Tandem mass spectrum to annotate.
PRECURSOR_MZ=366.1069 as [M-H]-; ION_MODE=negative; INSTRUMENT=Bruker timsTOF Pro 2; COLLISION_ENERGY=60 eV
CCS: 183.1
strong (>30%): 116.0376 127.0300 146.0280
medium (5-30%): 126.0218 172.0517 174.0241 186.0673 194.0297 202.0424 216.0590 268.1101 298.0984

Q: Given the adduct [M-H]-, what is the neutral mass? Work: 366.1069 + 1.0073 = 367.1142 Da.
Got 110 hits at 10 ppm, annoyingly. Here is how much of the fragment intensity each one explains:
C17H16F3N3O3 -0.5 ppm, 100%
C11H17F3N7O2P +2.3 ppm, 100%
C20H15F2N3O2 +2.6 ppm, 100%
C12H14FN9O4 -3.0 ppm, 95%
C20H18FN3OS -3.5 ppm, 100%
The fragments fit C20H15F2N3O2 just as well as C17H16F3N3O3, but the true formula is C17H16F3N3O3 (-0.5 ppm, RDBE 10).
Going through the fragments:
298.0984 C16H13FN3O2-, loss of CH2F2O
194.0297 C9H4F2N2O-, loss of C8H11FNO2
186.0673 C10H8N3O-, loss of C7H7F3O2
172.0517 C9H6N3O-, loss of C8H9F3O2
127.0300 C8H3N2-, loss of C9H12F3NO3
116.0376 C7H4N2-, loss of C10H11F3NO3
It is N-ethyl-N-[(furan-3-yl)methyl]-2-oxo-3-(2,2,2-trifluoroethyl)-2,3-dihydro-1H-1,3-benzodiazole-5-carboxamide, C17H16F3N3O3; SMILES string CCN(Cc1ccoc1)C(=O)c1ccc2[nH]c(=O)n(CC(F)(F)F)c2c1.
